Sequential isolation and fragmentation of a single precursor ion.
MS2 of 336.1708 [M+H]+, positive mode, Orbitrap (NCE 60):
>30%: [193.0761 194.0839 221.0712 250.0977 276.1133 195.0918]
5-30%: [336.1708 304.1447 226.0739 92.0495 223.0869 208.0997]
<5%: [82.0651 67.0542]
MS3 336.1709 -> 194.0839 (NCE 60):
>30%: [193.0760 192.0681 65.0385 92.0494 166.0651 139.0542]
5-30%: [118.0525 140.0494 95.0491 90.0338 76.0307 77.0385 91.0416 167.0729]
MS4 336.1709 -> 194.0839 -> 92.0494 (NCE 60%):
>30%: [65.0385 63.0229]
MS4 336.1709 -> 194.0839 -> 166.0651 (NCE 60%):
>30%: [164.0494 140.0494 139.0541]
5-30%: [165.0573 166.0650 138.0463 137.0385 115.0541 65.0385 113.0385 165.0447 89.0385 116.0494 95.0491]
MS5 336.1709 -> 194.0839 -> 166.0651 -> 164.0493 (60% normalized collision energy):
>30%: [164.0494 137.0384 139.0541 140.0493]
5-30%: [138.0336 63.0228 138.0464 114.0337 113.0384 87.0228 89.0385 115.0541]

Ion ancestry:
C20H22N3O2+ -(C7H12NO2)-> C13H10N2+ -(C7H4N)-> C6H6N+
C20H22N3O2+ -(C7H12NO2)-> C13H10N2+ -(CH2N)-> C12H8N+ -(H2)-> C12H6N+
{"formula": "C20H21N3O2", "smiles": "C1CCN(C(=O)c2ccc(-n3cnc4ccccc43)cc2)CC1OC", "name": "1-[4-(3-methoxypiperidine-1-carbonyl)phenyl]-1H-1,3-benzodiazole"}
